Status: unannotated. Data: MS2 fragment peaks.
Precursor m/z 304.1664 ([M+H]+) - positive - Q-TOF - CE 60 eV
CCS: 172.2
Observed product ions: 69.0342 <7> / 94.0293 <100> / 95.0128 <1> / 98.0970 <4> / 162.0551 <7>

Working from [M+H]+: M = 304.1664 - 1.0073 = 303.1591 Da.
Against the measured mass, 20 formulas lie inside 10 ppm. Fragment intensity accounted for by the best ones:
C9H21N9OS +0.5 ppm, 100%
C13H22FN3O4 -1.0 ppm, 94%
C16H21N3O3 +2.7 ppm, 100%
C11H22ClN7O +5.6 ppm, 100%
C11H19F2N7O -9.2 ppm, 100%
Result: C16H21N3O3 (+2.7 ppm, RDBE 8). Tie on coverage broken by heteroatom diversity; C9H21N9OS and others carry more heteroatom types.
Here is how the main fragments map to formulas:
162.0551 C9H8NO2+, loss of C7H14N2O
98.0970 C6H12N+, loss of C10H10N2O3
94.0293 C5H4NO+, loss of C11H18N2O2
69.0342 C4H5O+, loss of C12H17N3O2
Substructure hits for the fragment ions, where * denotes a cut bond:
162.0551 *Cc1nc(-c2ccco2)oc1C
98.0970 *C1CCC(C)N(*)C1
94.0293 *Cc1nc(*)oc1C
69.0342 *c1ccco1
The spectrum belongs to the C16H21N3O3 compound Cc1oc(-c2ccco2)nc1CN1CC(C(N)=O)CCC1C.
